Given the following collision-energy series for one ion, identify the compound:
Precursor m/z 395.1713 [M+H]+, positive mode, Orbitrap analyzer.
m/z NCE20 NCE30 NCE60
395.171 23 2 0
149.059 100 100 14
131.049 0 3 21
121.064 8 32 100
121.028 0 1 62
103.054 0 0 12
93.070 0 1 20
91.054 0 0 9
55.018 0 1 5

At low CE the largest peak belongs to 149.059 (C9H9O2+); by high CE, 121.064 (C8H9O+) is largest.
fragments	149.059 C9H9O2+, 131.049 C9H7O+, 121.064 C8H9O+, 121.028 C7H5O2+, 103.054 C8H7+, 93.070 C7H9+
formula	C21H22N4O4
smiles	CCOc1ccccc1C(=O)N1CCC(n2c(=O)[nH]c3ncccc3c2=O)CC1
